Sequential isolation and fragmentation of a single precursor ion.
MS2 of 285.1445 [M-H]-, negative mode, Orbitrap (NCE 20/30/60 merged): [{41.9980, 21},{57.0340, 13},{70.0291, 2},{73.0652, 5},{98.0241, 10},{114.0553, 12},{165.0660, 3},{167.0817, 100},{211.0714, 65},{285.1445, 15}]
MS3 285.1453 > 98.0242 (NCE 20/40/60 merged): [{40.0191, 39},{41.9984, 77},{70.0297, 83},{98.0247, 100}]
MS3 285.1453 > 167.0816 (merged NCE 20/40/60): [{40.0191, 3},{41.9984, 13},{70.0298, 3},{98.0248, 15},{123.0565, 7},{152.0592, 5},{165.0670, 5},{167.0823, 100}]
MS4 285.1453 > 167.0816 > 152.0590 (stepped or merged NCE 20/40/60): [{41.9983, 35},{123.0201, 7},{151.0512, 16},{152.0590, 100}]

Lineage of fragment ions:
C13H21N2O5- -(C9H17NO3)-> C4H4NO2-
C13H21N2O5- -(C5H10O3)-> C8H11N2O2- -(CH3)-> C7H8N2O2-
Based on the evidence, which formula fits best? C13H22N2O5. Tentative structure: CC(NC(=O)OC(C)(C)C)C(=O)N1CCCC1C(=O)O. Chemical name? Boc-ala-pro-oh.
